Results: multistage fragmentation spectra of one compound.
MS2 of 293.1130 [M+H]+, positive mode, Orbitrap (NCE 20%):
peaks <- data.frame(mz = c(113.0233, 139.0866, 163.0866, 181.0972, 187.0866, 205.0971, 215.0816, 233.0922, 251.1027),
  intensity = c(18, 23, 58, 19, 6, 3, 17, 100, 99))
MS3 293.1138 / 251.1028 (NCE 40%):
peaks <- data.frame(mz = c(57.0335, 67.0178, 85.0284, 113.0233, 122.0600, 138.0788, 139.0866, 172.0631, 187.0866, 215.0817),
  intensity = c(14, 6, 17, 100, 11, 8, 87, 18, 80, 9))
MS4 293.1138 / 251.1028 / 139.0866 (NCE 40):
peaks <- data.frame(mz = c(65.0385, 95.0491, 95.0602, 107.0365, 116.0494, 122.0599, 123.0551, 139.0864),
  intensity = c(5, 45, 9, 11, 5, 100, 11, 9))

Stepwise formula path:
C14H17N2O5+, minus C2H2O gives C12H15N2O4+, minus C5H4O3 gives C7H11N2O+
1. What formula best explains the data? C14H16N2O5
2. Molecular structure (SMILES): COc1ccc(NC(C)=O)c(NC(=O)C2CC2C(=O)O)c1
